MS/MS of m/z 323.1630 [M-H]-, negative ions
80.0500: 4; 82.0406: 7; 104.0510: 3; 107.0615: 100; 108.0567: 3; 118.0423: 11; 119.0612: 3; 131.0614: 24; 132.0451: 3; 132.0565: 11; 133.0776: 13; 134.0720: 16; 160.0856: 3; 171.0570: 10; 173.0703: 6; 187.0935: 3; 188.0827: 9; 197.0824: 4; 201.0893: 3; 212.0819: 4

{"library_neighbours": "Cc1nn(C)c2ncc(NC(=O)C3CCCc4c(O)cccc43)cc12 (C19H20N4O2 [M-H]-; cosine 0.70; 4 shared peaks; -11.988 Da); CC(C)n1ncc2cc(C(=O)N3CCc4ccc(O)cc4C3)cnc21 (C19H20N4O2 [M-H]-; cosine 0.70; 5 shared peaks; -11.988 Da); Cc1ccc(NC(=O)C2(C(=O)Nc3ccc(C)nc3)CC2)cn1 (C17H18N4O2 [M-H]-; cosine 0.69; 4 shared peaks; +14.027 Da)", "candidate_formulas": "C19H23F3O (+0.5 ppm), C17H20N6O (+1.3 ppm), C10H25N6O4P (+8.6 ppm); 34 CHNOPSFCl formulas within 10 ppm", "formula": "C17H20N6O", "precursor_ion": "C17H19N6O-", "fragments": "188.0827 C10H10N3O-; 171.0570 C10H7N2O-; 134.0720 C7H8N3-; 133.0776 C8H9N2-; 132.0565 C7H6N3-; 131.0614 C8H7N2-; 118.0423 C6H4N3-; 107.0615 C6H7N2-", "rdbe": "11", "smiles": "Cc1ccc2nc(CN3CCCCC3c3nnc[nH]3)cc(=O)n2c1", "instrument": "Bruker timsTOF Pro 2", "collision_energy": "60 eV", "ccs": "188.9"}
